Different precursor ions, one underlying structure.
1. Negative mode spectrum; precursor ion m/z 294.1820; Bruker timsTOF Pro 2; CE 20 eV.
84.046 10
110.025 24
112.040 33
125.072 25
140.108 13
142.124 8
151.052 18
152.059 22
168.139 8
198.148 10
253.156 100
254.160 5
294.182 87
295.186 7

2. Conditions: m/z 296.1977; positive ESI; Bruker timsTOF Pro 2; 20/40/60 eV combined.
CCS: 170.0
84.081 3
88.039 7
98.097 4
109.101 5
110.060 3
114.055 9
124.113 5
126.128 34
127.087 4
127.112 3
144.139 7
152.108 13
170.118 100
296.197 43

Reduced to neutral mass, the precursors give 295.1893 from 294.1820 as [M-H]-, 295.1904 from 296.1977 as [M+H]+.
FORMULA	C15H25N3O3
FRAGMENTS	from the [M+H]+ precursor, 170.118 C9H16NO2+, 152.108 C9H14NO+, 144.139 C8H18NO+, 126.128 C8H16N+, 109.101 C8H13+
SMILES	o1nc(C)c(NC(=O)N2CCCC(CC)(CO)C2)c1CC
